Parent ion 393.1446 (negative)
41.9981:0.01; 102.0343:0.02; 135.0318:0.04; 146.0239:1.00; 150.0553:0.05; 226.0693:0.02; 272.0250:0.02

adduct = [M-H]-
neutral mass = 394.1529
candidate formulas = C17H22F4N2O4 (+0.8 ppm), C22H22N2O5 (-2.5 ppm), C13H29F2N2O5PS (+4.0 ppm), C25H24ClFO (+4.8 ppm); 69 CHNOPSFCl formulas within 5 ppm
formula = C22H22N2O5
precursor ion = C22H21N2O5-
fragments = 150.0553 C8H8NO2-; 146.0239 C8H4NO2-; 135.0318 C7H5NO2-
smiles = COC(=O)c1ccc(NC(=O)CCCCCN2C(=O)c3ccccc3C2=O)cc1
instrument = Orbitrap ID-X
collision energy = 60% (normalized)
